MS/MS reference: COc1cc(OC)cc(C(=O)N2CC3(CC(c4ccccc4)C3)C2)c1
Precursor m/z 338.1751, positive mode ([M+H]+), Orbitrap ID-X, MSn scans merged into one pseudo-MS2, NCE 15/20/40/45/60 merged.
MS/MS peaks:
77.038 62 C6H5+
79.018 115 C5H3O+
91.054 112 C7H7+
107.013 93
122.036 208 C7H6O2+
125.059 57 C7H9O2+
128.062 58 C10H8+
129.070 100 C10H9+
137.060 84 C8H9O2+
155.070 236
165.055 247 C9H9O3+
338.174 999 C21H24NO3+
